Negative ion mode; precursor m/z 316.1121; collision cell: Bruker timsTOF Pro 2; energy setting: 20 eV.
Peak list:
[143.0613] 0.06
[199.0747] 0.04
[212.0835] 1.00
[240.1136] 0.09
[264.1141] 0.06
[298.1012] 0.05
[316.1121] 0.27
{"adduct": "[M-H]-", "neutral_mass": "317.1198", "precursor_ion": "C16H18N3O2S-", "fragments": "240.1136 C14H14N3O-; 212.0835 C12H10N3O-; 143.0613 C9H7N2-", "formula": "C16H19N3O2S", "rdbe": "9", "groups": "amide; benzene ring; pyrazole", "smiles": "CC1CN(C(=O)c2cc(-c3ccccc3)[nH]n2)CCS(=O)C1"}
